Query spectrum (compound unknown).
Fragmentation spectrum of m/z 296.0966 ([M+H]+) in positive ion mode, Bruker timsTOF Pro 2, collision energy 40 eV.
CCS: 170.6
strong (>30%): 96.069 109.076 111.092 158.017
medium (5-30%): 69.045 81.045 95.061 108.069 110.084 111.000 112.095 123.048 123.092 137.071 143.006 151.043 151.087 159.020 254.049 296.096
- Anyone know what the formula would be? C14H15ClFN3O
- Which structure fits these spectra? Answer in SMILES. CC(C)c1nccn1CC(=O)Nc1cc(Cl)ccc1F
